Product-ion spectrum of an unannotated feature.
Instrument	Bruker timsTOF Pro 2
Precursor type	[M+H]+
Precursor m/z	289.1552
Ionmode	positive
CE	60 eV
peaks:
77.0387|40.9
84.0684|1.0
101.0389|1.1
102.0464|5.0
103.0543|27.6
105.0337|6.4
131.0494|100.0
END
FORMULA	C16H20N2O3
GROUPS	carboxylic acid; tertiary amine; benzene ring; piperazine; furan
SMILES	O=C(O)CCN1CCN(Cc2cc3ccccc3o2)CC1
